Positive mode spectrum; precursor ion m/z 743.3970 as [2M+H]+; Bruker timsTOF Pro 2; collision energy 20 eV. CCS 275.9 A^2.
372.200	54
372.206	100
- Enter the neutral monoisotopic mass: 371.1957
- State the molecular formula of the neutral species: C19H25N5O3
